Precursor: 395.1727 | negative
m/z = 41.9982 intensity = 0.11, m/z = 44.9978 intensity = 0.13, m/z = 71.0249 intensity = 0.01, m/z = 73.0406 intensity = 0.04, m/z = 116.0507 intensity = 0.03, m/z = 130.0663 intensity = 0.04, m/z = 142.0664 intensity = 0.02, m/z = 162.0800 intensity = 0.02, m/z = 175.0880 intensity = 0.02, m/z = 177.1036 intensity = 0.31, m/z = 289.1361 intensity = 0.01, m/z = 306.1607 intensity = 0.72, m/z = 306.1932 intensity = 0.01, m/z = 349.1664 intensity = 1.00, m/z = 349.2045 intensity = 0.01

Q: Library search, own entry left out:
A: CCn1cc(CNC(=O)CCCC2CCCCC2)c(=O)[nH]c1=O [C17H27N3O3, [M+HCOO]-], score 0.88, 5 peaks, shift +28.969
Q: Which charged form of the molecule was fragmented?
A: [M+HCOO]-
Q: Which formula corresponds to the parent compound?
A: C20H22N4O2
Q: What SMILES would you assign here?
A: CC(NC(=O)C(Cc1c[nH]c2ccccc12)NC(N)=O)c1ccccc1
Q: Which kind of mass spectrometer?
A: Orbitrap ID-X
Q: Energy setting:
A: NCE 15/20/60 merged
